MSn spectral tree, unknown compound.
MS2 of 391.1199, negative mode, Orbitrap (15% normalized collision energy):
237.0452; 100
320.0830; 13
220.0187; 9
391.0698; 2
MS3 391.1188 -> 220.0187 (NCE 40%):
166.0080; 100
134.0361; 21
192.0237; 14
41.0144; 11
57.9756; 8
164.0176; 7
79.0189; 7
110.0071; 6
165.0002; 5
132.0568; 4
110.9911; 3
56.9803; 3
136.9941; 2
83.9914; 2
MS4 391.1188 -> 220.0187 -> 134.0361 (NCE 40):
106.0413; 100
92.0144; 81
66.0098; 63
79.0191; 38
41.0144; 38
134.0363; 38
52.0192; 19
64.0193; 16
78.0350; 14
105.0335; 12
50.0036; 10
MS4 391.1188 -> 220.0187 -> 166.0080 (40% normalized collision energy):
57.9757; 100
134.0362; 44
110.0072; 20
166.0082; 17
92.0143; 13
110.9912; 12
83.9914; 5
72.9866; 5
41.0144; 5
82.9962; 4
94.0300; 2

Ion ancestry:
C16H19N6O4S- -(C7H13N3O2)-> C9H6N3O2S- -(C3H2OS)-> C6H4N3O-
C16H19N6O4S- -(C7H13N3O2)-> C9H6N3O2S- -(C3H2O)-> C6H4N3OS-
Precursor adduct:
[M-H]-
Predicted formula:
C16H20N6O4S
Report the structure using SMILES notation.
CC(Sc1nnc(-c2ccco2)n1CCC(N)=O)C(=O)NC(=O)NC1CC1
